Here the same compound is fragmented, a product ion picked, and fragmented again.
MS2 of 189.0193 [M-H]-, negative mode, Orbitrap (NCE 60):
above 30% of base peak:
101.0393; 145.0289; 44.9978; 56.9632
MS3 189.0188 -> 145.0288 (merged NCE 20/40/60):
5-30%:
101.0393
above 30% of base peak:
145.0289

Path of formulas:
C10H5O4- -(CO2)-> C9H5O2-
- Anyone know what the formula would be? C10H6O4
- Molecule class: Organoheterocyclic compounds > Benzopyrans > 1-benzopyrans
- Enter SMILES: O=C(O)c1cc(=O)c2ccccc2o1
- Title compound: chromocarb
